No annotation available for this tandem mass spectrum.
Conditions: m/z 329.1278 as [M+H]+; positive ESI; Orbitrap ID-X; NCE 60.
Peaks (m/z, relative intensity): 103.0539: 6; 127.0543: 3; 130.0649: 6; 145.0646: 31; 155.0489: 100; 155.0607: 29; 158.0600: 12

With [M+H]+ as the ion type, we get M = 329.1278 - 1.0073 = 328.1205.
formula_candidates=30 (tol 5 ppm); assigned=C21H16N2O2; error=-2.0 ppm; rdbe=15
Explaining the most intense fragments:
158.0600 C10H8NO+, loss of C11H9NO
155.0607 C10H7N2+, loss of C11H10O2
155.0489 C11H7O+, loss of C10H10N2O
130.0649 C9H8N+, loss of C12H9NO2
Pretty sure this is O=C(NCc1cncc(-c2ccco2)c1)c1cccc2ccccc12 - formula checks out as C21H16N2O2.
